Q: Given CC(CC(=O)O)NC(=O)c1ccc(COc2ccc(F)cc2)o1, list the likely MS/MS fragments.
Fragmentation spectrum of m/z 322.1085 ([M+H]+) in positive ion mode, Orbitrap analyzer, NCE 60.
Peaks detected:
{"peaks": [[44.049, 0.06, "C2H6N+"], [55.018, 0.06, "C3H3O+"], [69.033, 0.24, "C4H5O+"], [95.013, 0.09, "C5H3O2+"], [108.020, 0.06, "C6H4O2+"], [112.039, 0.10, "C5H6NO2+"], [115.054, 0.48], [125.040, 0.26, "C7H6FO+"], [135.060, 0.36], [143.049, 0.17, "C10H7O+"], [149.040, 0.43], [163.055, 0.30, "C10H8FO+"], [171.044, 0.14, "C11H7O2+"], [191.050, 0.09, "C11H8FO2+"], [219.045, 1.00, "C12H8FO3+"]]}
